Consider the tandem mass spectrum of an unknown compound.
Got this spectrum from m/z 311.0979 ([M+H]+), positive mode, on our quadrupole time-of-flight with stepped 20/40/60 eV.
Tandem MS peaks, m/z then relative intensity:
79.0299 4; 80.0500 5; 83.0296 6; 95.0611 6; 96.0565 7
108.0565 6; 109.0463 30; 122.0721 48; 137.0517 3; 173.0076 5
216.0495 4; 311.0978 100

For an [M+H]+ ion, the uncharged species has mass 311.0979 - 1.0073 = 310.0906 Da.
Elemental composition C13H15FN4O2S (+2.1 ppm, RDBE 8), picked from 59 formulas within 10 ppm.
Fragment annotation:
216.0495 C9H11FNO2S+, loss of C4H5N3
173.0076 C7H6FO2S+, loss of C6H10N4
109.0463 C7H6F+, loss of C6H10N4O2S; fluorobenzyl
Annotation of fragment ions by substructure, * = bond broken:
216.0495 *CCNS(=O)(=O)c1ccc(F)c(C)c1
173.0076 *S(=O)(=O)c1ccc(F)c(C)c1
109.0463 *c1ccc(F)c(C)c1
Confirmed: Cc1cc(S(=O)(=O)NCCNc2ncccn2)ccc1F (C13H15FN4O2S).
